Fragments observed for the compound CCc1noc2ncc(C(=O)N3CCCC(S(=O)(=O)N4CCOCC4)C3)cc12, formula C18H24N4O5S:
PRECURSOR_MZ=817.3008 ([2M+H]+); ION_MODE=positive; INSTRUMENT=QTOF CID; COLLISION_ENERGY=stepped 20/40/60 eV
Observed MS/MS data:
84.081 : 7% [C5H10N+]; 175.050 : 11% [C9H7N2O2+]; 230.092 : 14% [C12H12N3O2+]; 258.125 : 13% [C14H16N3O2+]; 322.086 : 10% [C14H16N3O4S+]; 409.154 : 100% [C18H25N4O5S+]
CCS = 268.5
